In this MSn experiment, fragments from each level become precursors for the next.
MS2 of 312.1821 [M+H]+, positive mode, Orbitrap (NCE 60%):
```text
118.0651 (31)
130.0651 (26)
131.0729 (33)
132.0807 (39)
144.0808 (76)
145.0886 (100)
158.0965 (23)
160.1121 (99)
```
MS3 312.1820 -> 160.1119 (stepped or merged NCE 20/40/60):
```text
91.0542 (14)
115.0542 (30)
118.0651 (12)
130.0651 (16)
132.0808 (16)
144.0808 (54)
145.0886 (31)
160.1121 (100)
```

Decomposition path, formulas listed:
C17H22N5O+ -(C6H8N4O)-> C11H14N+
Give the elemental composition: C17H21N5O. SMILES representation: CN(C)c1ccc(C2(C(=O)N3CC(n4cncn4)C3)CC2)cc1.
